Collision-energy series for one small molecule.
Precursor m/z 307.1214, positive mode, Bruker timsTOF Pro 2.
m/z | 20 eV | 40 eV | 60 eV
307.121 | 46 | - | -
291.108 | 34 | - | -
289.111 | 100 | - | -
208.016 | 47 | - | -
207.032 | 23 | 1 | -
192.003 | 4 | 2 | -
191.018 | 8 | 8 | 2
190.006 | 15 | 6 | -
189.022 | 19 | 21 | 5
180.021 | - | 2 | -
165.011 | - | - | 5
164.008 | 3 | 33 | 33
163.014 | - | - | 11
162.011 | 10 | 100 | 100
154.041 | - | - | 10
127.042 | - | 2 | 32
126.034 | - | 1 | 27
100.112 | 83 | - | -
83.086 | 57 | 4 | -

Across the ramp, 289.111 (C16H18ClN2O+) is the base peak at the low end and 162.011 (C9H5ClN+) at the high end.
1. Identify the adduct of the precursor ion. [M+H]+
2. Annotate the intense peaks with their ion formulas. 289.111 C16H18ClN2O+; 207.032 C10H8ClN2O+; 190.006 C10H5ClNO+; 189.022 C10H6ClN2+; 162.011 C9H5ClN+; 127.042 C9H5N+; 126.034 C9H4N+; 100.112 C6H14N+
3. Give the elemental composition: C16H19ClN2O2
4. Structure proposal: CC(C)CC(CO)NC(=O)c1cc(Cl)c2ccccc2n1
